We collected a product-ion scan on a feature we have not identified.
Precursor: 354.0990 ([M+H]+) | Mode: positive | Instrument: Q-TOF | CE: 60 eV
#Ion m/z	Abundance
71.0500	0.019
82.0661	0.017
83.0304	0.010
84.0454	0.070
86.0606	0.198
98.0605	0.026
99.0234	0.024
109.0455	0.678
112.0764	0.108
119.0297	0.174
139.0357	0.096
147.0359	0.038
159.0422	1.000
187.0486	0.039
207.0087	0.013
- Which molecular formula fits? C14H18F3NO4S
- Elucidated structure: Cc1ccc(S(=O)(=O)N2CCOCC2CCO)cc1C(F)(F)F
